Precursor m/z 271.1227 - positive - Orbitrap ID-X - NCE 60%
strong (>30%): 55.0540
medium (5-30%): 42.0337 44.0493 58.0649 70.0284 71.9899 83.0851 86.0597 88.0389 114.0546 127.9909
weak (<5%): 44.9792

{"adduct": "[M+H]+", "neutral_mass": "270.1150", "precursor_ion": "C11H19N4O2S+", "fragments": "127.9909 C3H2N3OS+, 114.0546 C5H8NO2+, 88.0389 C3H6NO2+, 83.0851 C6H11+, 70.0284 C3H4NO+, 58.0649 C3H8N+, 55.0540 C4H7+, 44.0493 C2H6N+", "formula": "C11H18N4O2S", "rdbe": "5", "groups": "urea; morpholine", "smiles": "CC(C)CC1COCCN1C(=O)Nc1cnns1"}
